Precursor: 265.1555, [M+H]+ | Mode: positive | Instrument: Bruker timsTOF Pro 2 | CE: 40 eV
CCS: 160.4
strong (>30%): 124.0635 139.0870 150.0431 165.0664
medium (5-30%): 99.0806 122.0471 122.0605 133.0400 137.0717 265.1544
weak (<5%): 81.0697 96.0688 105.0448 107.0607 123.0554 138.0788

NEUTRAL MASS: 264.1474
PRECURSOR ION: C14H21N2O3+
FRAGMENTS: 165.0664 C8H9N2O2+; 150.0431 C7H6N2O2+; 139.0870 C7H11N2O+; 133.0400 C7H5N2O+; 124.0635 C6H8N2O+; 122.0605 C7H8NO+; 122.0471 C6H6N2O+; 99.0806 C6H11O+
FORMULA: C14H20N2O3
RDBE: 6
SMILES: COc1ccc(NC(=O)C2CCCOC2C)c(C)n1
